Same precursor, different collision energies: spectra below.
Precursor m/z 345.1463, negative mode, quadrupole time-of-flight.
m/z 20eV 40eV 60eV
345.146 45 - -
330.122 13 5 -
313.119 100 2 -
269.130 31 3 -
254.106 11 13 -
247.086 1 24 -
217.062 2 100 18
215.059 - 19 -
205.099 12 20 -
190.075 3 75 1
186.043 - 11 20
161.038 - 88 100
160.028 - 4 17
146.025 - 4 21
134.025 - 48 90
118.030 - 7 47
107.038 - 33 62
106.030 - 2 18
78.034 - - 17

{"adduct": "[M-H]-", "fragments": "330.122 C17H18N2O5-; 313.119 C17H17N2O4-; 269.130 C16H17N2O2-; 217.062 C11H9N2O3-; 205.099 C11H13N2O2-; 190.075 C10H10N2O2-; 146.025 C8H4NO2-; 118.030 C7H4NO-", "formula": "C18H22N2O5", "smiles": "C1CC1NC(=O)c1cc(OC)ccc1NC(=O)C1CC(C(=O)OC)C1", "name": "methyl 3-{[2-(cyclopropylcarbamoyl)-4-methoxyphenyl]carbamoyl}cyclobutane-1-carboxylate"}
